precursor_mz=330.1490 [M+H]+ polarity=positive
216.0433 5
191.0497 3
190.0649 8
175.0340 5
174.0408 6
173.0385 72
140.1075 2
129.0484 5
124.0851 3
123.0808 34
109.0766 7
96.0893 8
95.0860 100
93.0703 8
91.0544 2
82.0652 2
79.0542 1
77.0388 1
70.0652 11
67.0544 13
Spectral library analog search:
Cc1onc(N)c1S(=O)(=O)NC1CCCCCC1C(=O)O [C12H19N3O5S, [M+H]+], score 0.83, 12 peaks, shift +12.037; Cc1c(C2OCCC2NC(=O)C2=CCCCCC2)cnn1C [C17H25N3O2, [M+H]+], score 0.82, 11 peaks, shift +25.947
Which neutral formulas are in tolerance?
C14H23N3O4S (+2.4 ppm), C16H25Cl2N3 (-2.5 ppm), C13H25ClFNO5 (+3.6 ppm), C16H24ClNO4 (+7.1 ppm), C11H25Cl2N5O2 (+9.7 ppm); 48 CHNOPSFCl formulas within 10 ppm
Formula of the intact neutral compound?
C14H23N3O4S
Deduce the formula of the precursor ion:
C14H24N3O4S+
What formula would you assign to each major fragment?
216.0433 C7H10N3O3S+; 129.0484 C5H9N2S+; 123.0808 C8H11O+; 109.0766 C6H9N2+; 95.0860 C7H11+; 93.0703 C7H9+; 70.0652 C4H8N+; 67.0544 C5H7+
Identify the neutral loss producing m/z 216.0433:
C7H14O
Total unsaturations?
5
2D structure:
CC(C)c1nc(S(=O)(=O)NC2CCCCCC2C(=O)O)c[nH]1
Annotated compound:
rac-(1R,2S)-2-[2-(propan-2-yl)-1H-imidazole-4-sulfonamido]cycloheptane-1-carboxylic acid
Instrument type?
Bruker timsTOF Pro 2
Energy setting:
40 eV
CCS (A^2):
176.1
